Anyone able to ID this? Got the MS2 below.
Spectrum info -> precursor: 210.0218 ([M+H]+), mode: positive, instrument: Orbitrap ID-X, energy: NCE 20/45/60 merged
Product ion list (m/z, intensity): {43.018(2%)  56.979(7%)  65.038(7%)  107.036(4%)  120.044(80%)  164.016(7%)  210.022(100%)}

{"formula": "C9H7NO3S", "smiles": "Cc1ccc(-c2nc(C(=O)O)cs2)o1"}
